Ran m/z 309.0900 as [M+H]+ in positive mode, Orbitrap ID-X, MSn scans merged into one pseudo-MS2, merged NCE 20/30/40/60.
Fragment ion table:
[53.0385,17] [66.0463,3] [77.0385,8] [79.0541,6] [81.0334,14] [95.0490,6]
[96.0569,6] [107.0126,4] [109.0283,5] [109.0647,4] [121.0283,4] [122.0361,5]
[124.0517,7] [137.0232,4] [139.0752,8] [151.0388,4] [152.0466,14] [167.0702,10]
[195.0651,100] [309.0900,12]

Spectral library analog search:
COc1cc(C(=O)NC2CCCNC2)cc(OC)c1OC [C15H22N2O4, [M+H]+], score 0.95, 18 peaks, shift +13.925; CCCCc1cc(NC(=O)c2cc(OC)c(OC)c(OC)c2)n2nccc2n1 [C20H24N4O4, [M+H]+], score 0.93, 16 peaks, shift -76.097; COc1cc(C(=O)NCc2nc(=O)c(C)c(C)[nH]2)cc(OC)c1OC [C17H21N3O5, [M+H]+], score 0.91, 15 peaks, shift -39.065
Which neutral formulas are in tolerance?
C14H16N2O4S (-1.2 ppm), C14H13F5O2 (-2.7 ppm), C15H17O5P (+4.4 ppm), C11H17FN2O5S (-4.9 ppm); 34 CHNOPSFCl formulas within 5 ppm
Neutral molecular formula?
C14H16N2O4S
Moieties:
amide; methoxy; benzene ring; thiazole
SMILES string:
COc1cc(C(=O)Nc2nc(C)cs2)cc(OC)c1OC
